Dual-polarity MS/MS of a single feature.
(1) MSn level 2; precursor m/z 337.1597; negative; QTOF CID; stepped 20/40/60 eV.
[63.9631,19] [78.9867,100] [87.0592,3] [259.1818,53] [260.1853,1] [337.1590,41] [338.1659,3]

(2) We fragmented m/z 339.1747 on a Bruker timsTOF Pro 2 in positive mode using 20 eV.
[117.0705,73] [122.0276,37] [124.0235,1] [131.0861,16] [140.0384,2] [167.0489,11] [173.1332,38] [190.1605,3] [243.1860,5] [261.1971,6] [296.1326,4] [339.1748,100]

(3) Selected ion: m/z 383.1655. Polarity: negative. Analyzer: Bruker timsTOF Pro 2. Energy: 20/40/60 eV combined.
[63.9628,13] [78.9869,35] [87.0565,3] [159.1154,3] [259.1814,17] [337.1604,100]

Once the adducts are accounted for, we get 338.1670 from 337.1597 as [M-H]-; 338.1674 from 339.1747 as [M+H]+; 338.1673 from 383.1655 as [M+HCOO]-.
1. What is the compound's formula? C17H26N2O3S
2. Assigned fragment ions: from the [M+H]+ precursor, 173.1332 C13H17+, 167.0489 C12H7O+, 131.0861 C10H11+, 122.0276 C3H8NO2S+, 117.0705 C9H9+
3. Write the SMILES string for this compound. CC(C)C1CC(CNC(=O)CN(C)S(C)(=O)=O)c2ccccc21
